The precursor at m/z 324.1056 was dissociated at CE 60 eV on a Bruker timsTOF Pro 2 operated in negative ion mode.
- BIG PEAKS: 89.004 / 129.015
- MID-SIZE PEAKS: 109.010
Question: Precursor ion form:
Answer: [M-H]-
Question: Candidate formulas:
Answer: C8H19ClF3N5O3 (+0.1 ppm), C16H17F2NO4 (+1.0 ppm), C13H25Cl2N3S (-5.4 ppm), C14H25ClFNS2 (+8.5 ppm); 50 CHNOPSFCl formulas within 10 ppm
Question: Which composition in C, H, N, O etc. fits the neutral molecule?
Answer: C16H17F2NO4
Question: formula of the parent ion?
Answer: C16H16F2NO4-
Question: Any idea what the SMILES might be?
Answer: O=C(O)C1CC1C(=O)N1CCC(Oc2ccc(F)cc2F)CC1
